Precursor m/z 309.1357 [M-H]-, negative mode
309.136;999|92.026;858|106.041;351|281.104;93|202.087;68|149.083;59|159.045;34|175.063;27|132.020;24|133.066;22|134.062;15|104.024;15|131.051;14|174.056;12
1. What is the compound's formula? C17H18N4O2
2. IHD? 11
3. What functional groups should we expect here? amide, methoxy, nitrile, benzene ring, pyrrolidine, imidazole
4. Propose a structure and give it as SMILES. COc1cccc(C2CCCN2C(=O)Cn2ccnc2C#N)c1
5. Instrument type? Bruker timsTOF Pro 2
6. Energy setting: stepped 20/40/60 eV
7. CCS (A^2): 176.4
